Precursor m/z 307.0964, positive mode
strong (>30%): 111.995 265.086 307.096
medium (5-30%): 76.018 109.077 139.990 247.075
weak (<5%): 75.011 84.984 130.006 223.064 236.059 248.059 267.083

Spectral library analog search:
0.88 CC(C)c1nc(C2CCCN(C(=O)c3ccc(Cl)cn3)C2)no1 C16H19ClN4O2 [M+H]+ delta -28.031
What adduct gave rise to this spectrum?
[M+H]+
Determine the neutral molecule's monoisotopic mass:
306.0884
So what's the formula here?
C14H15ClN4O2
Which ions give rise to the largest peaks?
265.086 C12H14ClN4O+; 247.075 C12H12ClN4+; 139.990 C6H3ClNO+; 111.995 C5H3ClN+; 109.077 C6H9N2+; 76.018 C5H2N+
Which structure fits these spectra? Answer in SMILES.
Cc1nc(C2CCCN(C(=O)c3ccc(Cl)cn3)C2)no1
MS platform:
Bruker timsTOF Pro 2
CE:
stepped 20/40/60 eV
CCS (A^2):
166.4
